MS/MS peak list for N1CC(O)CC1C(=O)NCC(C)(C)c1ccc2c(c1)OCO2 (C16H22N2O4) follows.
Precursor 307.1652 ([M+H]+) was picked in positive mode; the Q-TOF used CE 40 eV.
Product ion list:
No. | Peak m/z | int | Ion
1 | 194.1181 | 3 | C11H16NO2+
2 | 182.0558 | 2 | 
3 | 177.0915 | 74 | C11H13O2+
4 | 149.0610 | 9 | C9H9O2+
5 | 147.0813 | 15 | C10H11O+
6 | 135.0443 | 56 | 
7 | 119.0862 | 11 | C9H11+
8 | 107.0492 | 3 | C7H7O+
9 | 105.0329 | 2 | C7H5O+
10 | 100.0757 | 5 | C5H10NO+
11 | 86.0609 | 100 | C4H8NO+
12 | 68.0504 | 34 | C4H6N+
CCS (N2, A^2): 243.8
